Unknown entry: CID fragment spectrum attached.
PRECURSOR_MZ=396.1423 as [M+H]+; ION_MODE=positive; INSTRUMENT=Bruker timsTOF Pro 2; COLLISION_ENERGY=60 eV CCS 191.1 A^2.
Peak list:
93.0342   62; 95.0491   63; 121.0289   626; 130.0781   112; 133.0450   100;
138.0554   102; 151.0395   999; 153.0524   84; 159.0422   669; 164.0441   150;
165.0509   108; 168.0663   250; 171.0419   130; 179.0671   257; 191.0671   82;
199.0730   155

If [M+H]+ is correct, the neutral compound is 396.1423 - 1.0073 = 395.1350 Da.
130 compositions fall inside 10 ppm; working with C20H20F3NO4 (+1.5 ppm; RDBE 10).
Product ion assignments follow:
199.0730 C11H10F3+, loss of C9H11NO4
179.0671 C11H9F2+, loss of C9H12FNO4
171.0419 C9H6F3+, loss of C11H15NO4
159.0422 C8H6F3+, loss of C12H15NO4
151.0395 C8H7O3+, loss of C12H14F3NO
130.0781 C10H10+, loss of C10H11F3NO4
121.0289 C7H5O2+, loss of C13H16F3NO2
Fragmentation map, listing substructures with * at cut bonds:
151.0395 *C(=O)c1occ2c1CCOC2
121.0289 *c1occ2c1CCOC2
Final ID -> O=C(NC1(c2cccc(C(F)(F)F)c2)CCOCC1)c1occ2c1CCOC2 | C20H20F3NO4
